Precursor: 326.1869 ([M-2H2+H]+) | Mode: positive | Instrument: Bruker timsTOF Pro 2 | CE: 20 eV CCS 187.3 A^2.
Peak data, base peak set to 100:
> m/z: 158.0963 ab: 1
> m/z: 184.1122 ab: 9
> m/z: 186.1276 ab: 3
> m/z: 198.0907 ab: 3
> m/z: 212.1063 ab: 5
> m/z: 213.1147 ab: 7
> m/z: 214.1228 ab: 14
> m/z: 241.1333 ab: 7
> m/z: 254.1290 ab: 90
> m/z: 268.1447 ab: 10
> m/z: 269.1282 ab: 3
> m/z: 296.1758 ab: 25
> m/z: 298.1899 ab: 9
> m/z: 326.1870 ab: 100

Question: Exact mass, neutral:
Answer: 329.2103
Question: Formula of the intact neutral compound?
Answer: C19H27N3O2
Question: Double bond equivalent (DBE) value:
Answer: 8
Question: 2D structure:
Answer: c1ccccc1C1CC(C)(C)CN1Cc1nc(COC(C)C)no1
